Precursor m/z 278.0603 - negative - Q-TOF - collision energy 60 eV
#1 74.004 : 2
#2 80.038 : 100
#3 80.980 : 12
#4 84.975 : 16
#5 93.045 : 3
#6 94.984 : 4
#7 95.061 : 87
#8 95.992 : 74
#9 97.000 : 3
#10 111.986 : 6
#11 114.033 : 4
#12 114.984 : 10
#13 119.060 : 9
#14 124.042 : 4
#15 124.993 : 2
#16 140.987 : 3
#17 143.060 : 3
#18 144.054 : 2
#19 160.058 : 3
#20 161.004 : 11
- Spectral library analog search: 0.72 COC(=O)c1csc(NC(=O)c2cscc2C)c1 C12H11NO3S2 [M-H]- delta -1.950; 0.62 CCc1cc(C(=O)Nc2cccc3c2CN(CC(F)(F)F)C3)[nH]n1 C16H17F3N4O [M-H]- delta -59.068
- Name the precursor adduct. [M-H]-
- Neutral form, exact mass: 279.0678
- Which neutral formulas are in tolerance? C12H13N3O3S (-0.7 ppm), C7H16F3N3OS2 (-4.0 ppm), C10H12F3N3OS (+8.1 ppm); 40 CHNOPSFCl formulas within 10 ppm
- Predicted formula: C12H13N3O3S
- Fragment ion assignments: 111.986 C4H2NOS-, 95.992 C4H2NS-, 95.061 C5H7N2-, 80.980 C4HS-, 80.038 C4H4N2-
- Can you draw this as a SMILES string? CCc1cc(C(=O)Nc2cc(C(=O)OC)cs2)[nH]n1
